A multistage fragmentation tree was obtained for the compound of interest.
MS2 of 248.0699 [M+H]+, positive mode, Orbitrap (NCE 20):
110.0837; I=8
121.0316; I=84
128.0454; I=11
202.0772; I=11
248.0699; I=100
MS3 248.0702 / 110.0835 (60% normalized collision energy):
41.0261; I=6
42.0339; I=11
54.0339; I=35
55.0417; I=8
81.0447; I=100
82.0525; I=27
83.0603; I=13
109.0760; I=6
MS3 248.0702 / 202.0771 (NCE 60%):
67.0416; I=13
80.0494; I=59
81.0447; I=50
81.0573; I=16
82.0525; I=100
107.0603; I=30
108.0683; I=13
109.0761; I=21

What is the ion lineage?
C8H14N3O4S+, minus C2H4NO4S gives C6H10N2+
C8H14N3O4S+, minus NO2 gives C8H14N2O2S+
{"formula": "C8H13N3O4S", "class": "Azoles / Imidazoles", "smiles": "CCS(=O)(=O)CCn1c([N+](=O)[O-])cnc1C", "name": "tinidazole"}
